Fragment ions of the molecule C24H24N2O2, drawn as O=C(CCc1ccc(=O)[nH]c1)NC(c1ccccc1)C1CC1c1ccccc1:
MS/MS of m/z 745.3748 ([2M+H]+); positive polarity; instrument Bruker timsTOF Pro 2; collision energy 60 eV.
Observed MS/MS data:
|ProductMz|abundance|annotation|
|---:|---:|---:|
|91.0547|79|C7H7+|
|105.0696|4|C8H9+|
|106.0639|6||
|108.0426|5||
|128.0590|3||
|129.0703|42|C10H9+|
|150.0579|3|C8H8NO2+|
|167.0806|22||
|207.1156|5||
|224.1448|4|C16H18N+|
|373.1912|100|C24H25N2O2+|
CCS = 276.4
